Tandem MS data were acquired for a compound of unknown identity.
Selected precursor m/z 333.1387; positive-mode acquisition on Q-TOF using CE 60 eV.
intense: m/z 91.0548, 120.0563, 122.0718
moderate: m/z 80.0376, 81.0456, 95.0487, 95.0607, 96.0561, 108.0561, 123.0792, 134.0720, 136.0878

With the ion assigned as [M+H]+, the free molecule has mass 333.1387 - 1.0073 = 332.1314.
The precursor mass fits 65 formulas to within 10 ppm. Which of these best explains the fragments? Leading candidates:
C9H20N10S2 +0.1 ppm, 100%
C14H14F2N8 +1.4 ppm, 100%
C16H20N4O2S +2.2 ppm, 100%
C16H20N4O2S and C9H20N10S2 explain the fragments about equally well. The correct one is C16H20N4O2S (+2.2 ppm, RDBE 9).
Proposed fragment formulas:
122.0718 C6H8N3+, loss of C10H13NO2S
120.0563 C6H6N3+, loss of C10H15NO2S
108.0561 C5H6N3+, loss of C11H15NO2S
95.0607 C5H7N2+, loss of C11H14N2O2S
91.0548 C7H7+, loss of C9H14N4O2S; benzyl/tropylium
Pieces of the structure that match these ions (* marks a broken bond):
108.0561 *CN(*)c1cnccn1
95.0607 *N1CCN(*)C(C)C1
91.0548 *Cc1ccccc1
The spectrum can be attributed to 2-(2-methyl-4-phenylmethanesulfonylpiperazin-1-yl)pyrazine, C16H20N4O2S, CC1CN(S(=O)(=O)Cc2ccccc2)CCN1c1cnccn1.
